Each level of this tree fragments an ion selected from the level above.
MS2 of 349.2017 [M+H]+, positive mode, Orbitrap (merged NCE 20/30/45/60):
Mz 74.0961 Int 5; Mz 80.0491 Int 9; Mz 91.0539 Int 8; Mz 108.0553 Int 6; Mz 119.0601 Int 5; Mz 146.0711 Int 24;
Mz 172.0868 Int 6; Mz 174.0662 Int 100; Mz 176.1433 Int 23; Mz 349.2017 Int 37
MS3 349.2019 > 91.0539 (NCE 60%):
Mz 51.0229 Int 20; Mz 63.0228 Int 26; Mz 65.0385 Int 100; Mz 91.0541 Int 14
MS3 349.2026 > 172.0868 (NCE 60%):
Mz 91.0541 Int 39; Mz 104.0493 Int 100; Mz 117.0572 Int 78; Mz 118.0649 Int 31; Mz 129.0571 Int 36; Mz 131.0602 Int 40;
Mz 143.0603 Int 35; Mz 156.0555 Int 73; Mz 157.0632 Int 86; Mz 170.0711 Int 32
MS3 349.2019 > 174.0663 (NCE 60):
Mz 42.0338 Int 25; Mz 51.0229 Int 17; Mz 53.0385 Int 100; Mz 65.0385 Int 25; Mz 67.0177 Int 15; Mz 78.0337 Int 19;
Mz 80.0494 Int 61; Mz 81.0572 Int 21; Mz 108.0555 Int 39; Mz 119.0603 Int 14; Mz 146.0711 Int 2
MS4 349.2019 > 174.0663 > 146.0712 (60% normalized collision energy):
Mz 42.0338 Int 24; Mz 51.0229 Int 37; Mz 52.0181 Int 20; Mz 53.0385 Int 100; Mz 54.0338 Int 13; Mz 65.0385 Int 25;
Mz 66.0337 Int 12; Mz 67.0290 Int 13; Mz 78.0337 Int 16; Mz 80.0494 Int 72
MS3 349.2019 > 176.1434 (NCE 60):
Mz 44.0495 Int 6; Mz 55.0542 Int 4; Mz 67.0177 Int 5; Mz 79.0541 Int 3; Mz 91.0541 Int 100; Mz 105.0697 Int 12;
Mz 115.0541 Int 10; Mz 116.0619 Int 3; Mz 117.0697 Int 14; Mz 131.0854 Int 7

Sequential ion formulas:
C21H25N4O+ -(C14H18N4O)-> C7H7+
C21H25N4O+ -(C12H17N)-> C9H8N3O+ -(CO)-> C8H8N3+
C21H25N4O+ -(C9H7N3O)-> C12H18N+
- Chemical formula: C21H24N4O
- SMILES: Cc1nc2ccnn2c(C)c1C(=O)N1CCCC(c2ccccc2)CC1
